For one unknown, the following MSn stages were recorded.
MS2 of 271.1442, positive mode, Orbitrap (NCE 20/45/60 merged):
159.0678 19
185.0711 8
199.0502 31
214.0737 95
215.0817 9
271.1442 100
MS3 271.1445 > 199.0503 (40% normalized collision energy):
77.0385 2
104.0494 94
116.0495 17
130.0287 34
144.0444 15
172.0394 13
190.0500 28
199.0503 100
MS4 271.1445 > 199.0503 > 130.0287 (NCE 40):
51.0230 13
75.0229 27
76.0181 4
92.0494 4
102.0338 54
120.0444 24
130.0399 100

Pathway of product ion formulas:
C16H19N2O2+ -(C5H12)-> C11H7N2O2+
What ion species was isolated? [M+H]+
Based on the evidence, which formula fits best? C16H18N2O2
Class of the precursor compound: Pyrroloquinolines
Write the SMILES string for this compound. CCC(C)C1NC(=O)c2c1n(C)c1ccccc1c2=O
Exam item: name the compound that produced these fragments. Quinolactacin A
Reported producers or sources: Penicillium citrinum, Penicillium spathulatum
